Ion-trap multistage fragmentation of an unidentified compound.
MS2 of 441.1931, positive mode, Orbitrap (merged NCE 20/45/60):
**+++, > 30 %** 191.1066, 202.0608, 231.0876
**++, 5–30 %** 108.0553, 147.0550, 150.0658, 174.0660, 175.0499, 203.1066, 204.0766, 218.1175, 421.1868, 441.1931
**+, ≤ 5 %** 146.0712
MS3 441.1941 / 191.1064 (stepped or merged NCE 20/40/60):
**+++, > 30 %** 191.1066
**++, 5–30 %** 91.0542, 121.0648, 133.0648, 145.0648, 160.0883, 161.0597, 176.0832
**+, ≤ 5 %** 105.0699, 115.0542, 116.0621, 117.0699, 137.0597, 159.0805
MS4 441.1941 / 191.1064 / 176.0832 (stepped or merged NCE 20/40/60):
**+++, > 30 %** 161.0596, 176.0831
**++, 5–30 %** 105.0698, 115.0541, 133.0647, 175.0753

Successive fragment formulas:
C23H26FN4O4+, minus C11H11FN4O2 gives C12H15O2+, minus CH3 gives C11H12O2+
Question: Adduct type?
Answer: [M+H]+
Question: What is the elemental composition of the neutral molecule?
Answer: C23H25FN4O4
Question: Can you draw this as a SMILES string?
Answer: COc1cc(OC)cc(C2(F)CCN(C(=O)c3ccc(=O)n(-c4cnn(C)c4)c3)CC2)c1
